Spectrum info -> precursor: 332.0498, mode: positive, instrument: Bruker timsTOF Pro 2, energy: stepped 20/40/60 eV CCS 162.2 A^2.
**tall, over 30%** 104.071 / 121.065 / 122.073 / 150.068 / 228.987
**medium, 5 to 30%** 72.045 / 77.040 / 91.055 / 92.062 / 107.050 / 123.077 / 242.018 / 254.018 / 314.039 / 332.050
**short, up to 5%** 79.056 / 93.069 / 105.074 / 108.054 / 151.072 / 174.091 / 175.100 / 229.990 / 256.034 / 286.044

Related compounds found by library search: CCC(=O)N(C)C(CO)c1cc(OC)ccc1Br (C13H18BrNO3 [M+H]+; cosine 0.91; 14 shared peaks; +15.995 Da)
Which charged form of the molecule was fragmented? [M+H]+
Identify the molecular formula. C13H18BrNO4
Fragmentation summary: 314.039 C13H17BrNO3+, 228.987 C9H10BrO2+, 150.068 C9H10O2+, 122.073 C8H10O+, 121.065 C8H9O+, 107.050 C7H7O+, 104.071 C4H10NO2+, 91.055 C7H7+
Characteristic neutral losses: H2O (water) to 314.039
SMILES: COCC(=O)N(C)C(CO)c1cc(OC)ccc1Br
